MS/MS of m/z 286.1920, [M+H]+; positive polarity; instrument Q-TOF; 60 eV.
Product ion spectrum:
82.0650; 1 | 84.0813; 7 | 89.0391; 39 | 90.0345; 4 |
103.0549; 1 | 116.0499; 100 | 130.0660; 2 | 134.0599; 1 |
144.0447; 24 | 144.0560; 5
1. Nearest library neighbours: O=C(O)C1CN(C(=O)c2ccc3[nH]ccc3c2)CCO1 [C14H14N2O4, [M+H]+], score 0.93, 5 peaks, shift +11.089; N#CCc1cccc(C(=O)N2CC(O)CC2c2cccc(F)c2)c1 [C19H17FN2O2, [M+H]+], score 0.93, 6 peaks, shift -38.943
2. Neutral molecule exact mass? 285.1841
3. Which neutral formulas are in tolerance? C17H23N3O (+2.1 ppm), C7H24FN9S (-4.3 ppm), C12H23F4N3 (+6.7 ppm); 11 CHNOPSFCl formulas within 10 ppm
4. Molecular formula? C17H23N3O
5. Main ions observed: 144.0447 C9H6NO+, 116.0499 C8H6N+, 90.0345 C6H4N+, 89.0391 C7H5+, 84.0813 C5H10N+
6. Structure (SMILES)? C(C#N)c1cccc(C(=O)NC2CN(C(C)C)CC2C)c1
